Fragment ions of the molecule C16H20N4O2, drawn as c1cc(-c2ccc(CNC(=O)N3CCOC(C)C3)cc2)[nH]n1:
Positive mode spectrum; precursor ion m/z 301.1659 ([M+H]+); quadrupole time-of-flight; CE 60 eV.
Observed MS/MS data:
<mz_values>77.0390 91.0542 102.0466 103.0546 118.0653 127.0547 128.0623 145.0764 157.0766</mz_values>
<intensity_values>0.09 0.03 0.03 0.13 0.04 0.44 1.00 0.04 0.44</intensity_values>
<annotation>"C6H5+" "C7H7+" "" "" "C8H8N+" "" "" "C9H9N2+" "C10H9N2+"</annotation>
